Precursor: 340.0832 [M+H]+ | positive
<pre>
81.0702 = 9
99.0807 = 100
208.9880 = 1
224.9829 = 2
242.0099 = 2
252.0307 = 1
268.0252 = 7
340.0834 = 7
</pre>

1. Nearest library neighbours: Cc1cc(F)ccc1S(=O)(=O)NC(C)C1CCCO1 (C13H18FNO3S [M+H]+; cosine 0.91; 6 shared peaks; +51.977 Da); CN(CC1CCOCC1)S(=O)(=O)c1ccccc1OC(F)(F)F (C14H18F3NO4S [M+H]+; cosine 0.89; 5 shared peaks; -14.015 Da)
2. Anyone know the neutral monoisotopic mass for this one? 339.0752
3. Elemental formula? C13H16F3NO4S
4. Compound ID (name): N-[1-(oxolan-2-yl)ethyl]-3-(trifluoromethoxy)benzene-1-sulfonamide
5. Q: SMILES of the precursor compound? CC(NS(=O)(=O)c1cccc(OC(F)(F)F)c1)C1CCCO1
6. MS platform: Bruker timsTOF Pro 2
7. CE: 20 eV
8. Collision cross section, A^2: 167.4
